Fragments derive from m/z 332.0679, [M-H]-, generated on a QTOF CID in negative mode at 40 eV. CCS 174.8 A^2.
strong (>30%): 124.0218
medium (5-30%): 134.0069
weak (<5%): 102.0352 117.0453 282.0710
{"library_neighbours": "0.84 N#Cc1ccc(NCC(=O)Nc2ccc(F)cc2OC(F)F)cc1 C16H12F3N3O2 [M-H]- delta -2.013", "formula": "C16H13F2N3OS", "smiles": "N#Cc1cccc(NCC(=O)Nc2ccccc2SC(F)F)c1"}
